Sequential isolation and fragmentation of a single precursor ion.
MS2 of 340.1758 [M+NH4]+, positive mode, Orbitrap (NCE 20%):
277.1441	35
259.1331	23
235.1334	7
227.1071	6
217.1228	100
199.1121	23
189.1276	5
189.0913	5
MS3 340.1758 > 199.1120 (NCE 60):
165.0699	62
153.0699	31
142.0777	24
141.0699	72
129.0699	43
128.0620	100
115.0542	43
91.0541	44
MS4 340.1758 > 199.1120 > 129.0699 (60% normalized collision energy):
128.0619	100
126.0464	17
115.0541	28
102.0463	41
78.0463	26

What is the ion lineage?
C17H26NO6+ -(C3H11NO5)-> C14H15O+ -(C4H6O)-> C10H9+
{"formula": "C17H22O6", "smiles": "C=C1CCC2C(OC(=O)C2(O)COC(C)=O)C2C(=C)C(O)CC12", "name": "Solstitialin A 13-acetate", "main_genus": "Centaurea"}
